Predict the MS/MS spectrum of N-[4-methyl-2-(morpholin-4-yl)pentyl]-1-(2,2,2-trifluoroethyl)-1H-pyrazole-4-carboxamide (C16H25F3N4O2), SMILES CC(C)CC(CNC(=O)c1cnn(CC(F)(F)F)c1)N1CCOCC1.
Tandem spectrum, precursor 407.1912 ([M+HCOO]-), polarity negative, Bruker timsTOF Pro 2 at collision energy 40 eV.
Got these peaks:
m/e | I | assignment
---: | ---: | ---:
109.0201 | 66.1 | C5H2FN2-
117.0439 | 7.1 | 
129.0272 | 100.0 | C5H3F2N2-
149.0313 | 53.8 | 
341.1793 | 3.3 | C16H23F2N4O2-
361.1877 | 24.2 | C16H24F3N4O2-
361.1951 | 4.6 | 
Collision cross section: 194.6
